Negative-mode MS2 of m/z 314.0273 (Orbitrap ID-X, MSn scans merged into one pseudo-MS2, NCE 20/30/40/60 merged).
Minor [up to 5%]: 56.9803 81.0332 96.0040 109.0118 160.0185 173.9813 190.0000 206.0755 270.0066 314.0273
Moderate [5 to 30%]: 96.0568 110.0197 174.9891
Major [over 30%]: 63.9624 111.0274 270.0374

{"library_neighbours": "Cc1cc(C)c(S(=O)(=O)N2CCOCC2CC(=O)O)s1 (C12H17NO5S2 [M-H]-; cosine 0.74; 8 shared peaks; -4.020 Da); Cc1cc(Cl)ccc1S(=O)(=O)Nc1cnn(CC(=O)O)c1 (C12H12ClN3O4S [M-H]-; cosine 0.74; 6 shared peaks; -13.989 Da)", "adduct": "[M-H]-", "formula": "C11H13N3O4S2", "fragments": "270.0374 C10H12N3O2S2-, 111.0274 C6H7S-, 110.0197 C6H6S-, 96.0568 C4H6N3-, 63.9624 O2S-", "smiles": "Cc1cc(S(=O)(=O)Nc2cnn(CC(=O)O)c2)c(C)s1"}
